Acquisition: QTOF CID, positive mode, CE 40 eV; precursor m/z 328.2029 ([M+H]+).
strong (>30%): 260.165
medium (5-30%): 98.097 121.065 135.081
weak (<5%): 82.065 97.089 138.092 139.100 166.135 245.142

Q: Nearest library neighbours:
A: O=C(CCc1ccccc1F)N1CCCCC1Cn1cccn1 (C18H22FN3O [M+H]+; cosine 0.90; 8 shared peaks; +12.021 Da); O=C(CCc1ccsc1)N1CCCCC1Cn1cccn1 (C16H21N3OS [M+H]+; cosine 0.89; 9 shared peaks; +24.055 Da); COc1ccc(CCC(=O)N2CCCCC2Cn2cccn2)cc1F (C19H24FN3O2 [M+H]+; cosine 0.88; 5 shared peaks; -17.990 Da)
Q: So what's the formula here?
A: C19H25N3O2
Q: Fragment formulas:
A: 260.165 C16H22NO2+, 121.065 C8H9O+, 98.097 C6H12N+
Q: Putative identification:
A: 3-(3-methoxyphenyl)-1-{2-[(1H-pyrazol-1-yl)methyl]piperidin-1-yl}propan-1-one
Q: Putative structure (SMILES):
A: COc1cccc(CCC(=O)N2CCCCC2Cn2cccn2)c1
